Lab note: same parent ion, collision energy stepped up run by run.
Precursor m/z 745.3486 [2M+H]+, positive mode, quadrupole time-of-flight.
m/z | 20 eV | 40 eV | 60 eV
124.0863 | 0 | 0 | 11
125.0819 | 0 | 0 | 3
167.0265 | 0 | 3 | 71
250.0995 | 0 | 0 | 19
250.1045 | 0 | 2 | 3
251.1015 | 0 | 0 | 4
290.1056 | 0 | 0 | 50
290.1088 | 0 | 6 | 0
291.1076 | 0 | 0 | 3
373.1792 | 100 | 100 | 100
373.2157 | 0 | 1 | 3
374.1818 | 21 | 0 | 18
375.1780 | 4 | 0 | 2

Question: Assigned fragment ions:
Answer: 373.1792 C20H26ClN4O+; 250.0995 C14H17ClNO+; 167.0265 C9H8ClO+; 124.0863 C6H10N3+
Question: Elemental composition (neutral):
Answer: C20H25ClN4O
Question: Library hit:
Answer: 1-(2-chloro-4,5-dimethylbenzoyl)-2-{5H,6H,7H,8H-[1,2,4]triazolo[4,3-a]pyridin-3-yl}piperidine
Question: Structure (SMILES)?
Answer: Cc1cc(Cl)c(C(=O)N2CCCCC2c2nnc3n2CCCC3)cc1C
